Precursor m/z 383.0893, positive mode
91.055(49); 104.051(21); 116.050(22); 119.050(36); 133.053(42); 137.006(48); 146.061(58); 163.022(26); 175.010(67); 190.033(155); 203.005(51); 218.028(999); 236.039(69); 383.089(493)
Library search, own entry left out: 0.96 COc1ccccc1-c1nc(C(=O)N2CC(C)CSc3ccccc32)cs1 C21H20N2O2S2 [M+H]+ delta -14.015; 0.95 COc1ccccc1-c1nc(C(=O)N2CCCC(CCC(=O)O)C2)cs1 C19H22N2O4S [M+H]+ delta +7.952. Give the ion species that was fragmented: [M+H]+. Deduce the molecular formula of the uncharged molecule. C20H18N2O2S2. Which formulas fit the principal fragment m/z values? 218.028 C11H8NO2S+; 203.005 C10H5NO2S+; 190.033 C10H8NOS+; 175.010 C9H5NOS+; 146.061 C9H8NO+; 91.055 C7H7+. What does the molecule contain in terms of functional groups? amide, methoxy, thioether, benzene ring, thiazole. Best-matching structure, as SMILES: COc1ccccc1-c1nc(C(=O)N2c3ccccc3SCC2C)cs1. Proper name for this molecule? 4-[2-(2-methoxyphenyl)-1,3-thiazole-4-carbonyl]-3-methyl-3,4-dihydro-2H-1,4-benzothiazine. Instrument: Bruker timsTOF Pro 2. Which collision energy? stepped 20/40/60 eV. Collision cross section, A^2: 187.8.
